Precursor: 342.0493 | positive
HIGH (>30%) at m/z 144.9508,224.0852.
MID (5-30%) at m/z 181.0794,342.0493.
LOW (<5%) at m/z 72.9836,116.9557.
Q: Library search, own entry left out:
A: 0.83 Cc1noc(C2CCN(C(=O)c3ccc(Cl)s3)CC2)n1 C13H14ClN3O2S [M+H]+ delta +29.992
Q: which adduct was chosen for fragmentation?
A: [M+H]+
Q: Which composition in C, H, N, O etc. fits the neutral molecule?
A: C14H16ClN3OS2
Q: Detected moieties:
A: amide, piperidine, thiophene, aryl chloride
Q: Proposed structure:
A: CCc1nnc(C2CCN(C(=O)c3ccc(Cl)s3)CC2)s1
Q: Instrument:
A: Orbitrap ID-X
Q: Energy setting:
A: stepped or merged NCE 20/30/60
